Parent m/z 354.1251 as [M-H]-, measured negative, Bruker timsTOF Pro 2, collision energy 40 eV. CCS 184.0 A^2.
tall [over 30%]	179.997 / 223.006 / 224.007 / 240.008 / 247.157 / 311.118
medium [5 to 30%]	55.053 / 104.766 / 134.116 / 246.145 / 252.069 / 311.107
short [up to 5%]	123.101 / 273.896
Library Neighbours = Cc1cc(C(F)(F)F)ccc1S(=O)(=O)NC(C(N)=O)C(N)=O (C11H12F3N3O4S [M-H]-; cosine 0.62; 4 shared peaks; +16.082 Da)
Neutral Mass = 355.1314
Candidate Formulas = C14H21N5O4S (+2.7 ppm), C13H25NO8S (+6.4 ppm), C14H18FN5O5 (+9.0 ppm), C10H23ClN7O3P (+9.9 ppm); 72 CHNOPSFCl formulas within 10 ppm
Formula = C14H21N5O4S
Fragments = 311.118 C13H19N4O3S-; 240.008 C8H6N3O4S-
Smiles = CCC(N)(CC)CNS(=O)(=O)c1cnc2c(c1)c(=O)[nH]c(=O)n2C
